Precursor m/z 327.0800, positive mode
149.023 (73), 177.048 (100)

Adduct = [M]+
Neutral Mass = 327.0808
Candidate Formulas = C14H18ClN3O2S (-0.8 ppm), C7H17F4N5OS2 (-1.6 ppm), C9H19Cl2N7S (+1.8 ppm), C9H12F3N5O5 (+4.6 ppm); 35 CHNOPSFCl formulas within 5 ppm
Formula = C14H18ClN3O2S
Precursor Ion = C14H18ClN3O2S+
Smiles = Cc1cc(S(=O)(=O)NCCCn2ccnc2)c(C)cc1Cl
Instrument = Orbitrap ID-X
Collision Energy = NCE 60
